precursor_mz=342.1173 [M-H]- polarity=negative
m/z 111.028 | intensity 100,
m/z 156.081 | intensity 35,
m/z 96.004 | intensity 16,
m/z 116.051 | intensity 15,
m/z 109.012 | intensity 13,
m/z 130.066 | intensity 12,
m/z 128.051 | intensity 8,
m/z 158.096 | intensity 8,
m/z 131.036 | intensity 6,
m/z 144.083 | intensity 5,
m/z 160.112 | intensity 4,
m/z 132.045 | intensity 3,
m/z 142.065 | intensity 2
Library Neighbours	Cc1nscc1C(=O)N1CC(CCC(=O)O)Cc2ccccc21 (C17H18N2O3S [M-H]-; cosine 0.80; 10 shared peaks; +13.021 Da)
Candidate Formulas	C19H21NO3S (+1.1 ppm), C20H14FN5 (+3.7 ppm), C11H26ClN5OS2 (-6.3 ppm), C11H17F4N5O3 (-6.3 ppm), C12H22FNO9 (-9.6 ppm); 63 CHNOPSFCl formulas within 10 ppm
Formula	C19H21NO3S
Fragments	158.096 C11H12N-; 156.081 C11H10N-; 130.066 C9H8N-; 128.051 C9H6N-; 116.051 C8H6N-; 111.028 C6H7S-; 109.012 C6H5S-; 96.004 C5H4S-
Rdbe	10
Smiles	Cc1cc(C(=O)N2CC(CCC(=O)O)Cc3ccccc32)c(C)s1
Instrument	Bruker timsTOF Pro 2
Collision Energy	60 eV
Ccs	183.4
